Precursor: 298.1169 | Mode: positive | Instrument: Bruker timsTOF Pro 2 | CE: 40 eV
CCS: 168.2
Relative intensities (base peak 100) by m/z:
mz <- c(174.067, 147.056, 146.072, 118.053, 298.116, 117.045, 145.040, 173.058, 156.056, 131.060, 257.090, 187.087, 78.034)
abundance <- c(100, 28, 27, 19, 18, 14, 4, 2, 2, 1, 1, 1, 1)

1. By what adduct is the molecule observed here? [M+H]+
2. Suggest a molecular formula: C14H14F3N3O
3. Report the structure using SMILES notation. CC1(CC(F)(F)F)CN(C(=O)c2ccc3nccn3c2)C1
